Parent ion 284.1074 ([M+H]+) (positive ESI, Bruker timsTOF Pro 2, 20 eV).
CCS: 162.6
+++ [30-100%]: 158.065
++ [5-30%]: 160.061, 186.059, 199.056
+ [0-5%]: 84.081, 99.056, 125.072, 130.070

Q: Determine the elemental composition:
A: C12H17N3O3S
Q: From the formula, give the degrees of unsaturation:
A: 6
Q: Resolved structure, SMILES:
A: N(C(=O)CSC(C)C(=O)Nc1cc(C)on1)C1CC1
Q: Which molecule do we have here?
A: 2-{[(cyclopropylcarbamoyl)methyl]sulfanyl}-N-(5-methyl-1,2-oxazol-3-yl)propanamide
